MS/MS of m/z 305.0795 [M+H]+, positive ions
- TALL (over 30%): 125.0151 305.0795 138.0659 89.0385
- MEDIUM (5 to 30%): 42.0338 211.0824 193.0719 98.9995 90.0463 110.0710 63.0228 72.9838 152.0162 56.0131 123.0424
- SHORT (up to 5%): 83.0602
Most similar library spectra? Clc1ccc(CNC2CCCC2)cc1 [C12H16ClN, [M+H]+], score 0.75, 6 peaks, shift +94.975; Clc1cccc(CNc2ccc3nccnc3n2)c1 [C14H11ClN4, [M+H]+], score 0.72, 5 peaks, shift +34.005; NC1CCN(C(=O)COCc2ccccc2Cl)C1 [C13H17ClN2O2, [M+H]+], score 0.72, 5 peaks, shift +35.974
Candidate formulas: C9H18FO8P (-0.4 ppm), C12H9FN6O3 (+0.7 ppm), C14H13ClN4O2 (-1.6 ppm), C10H14FN4O4P (-4.8 ppm); 36 CHNOPSFCl formulas within 5 ppm
Formula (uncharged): C14H13ClN4O2
Which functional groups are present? benzene ring; imidazole; pyrimidine; aryl chloride
Which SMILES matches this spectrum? Cn1cnc2c1c(=O)n(Cc1ccccc1Cl)c(=O)n2C
Instrument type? Orbitrap ID-X, MSn scans merged into one pseudo-MS2
Which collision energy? NCE 20/40/45/60 merged
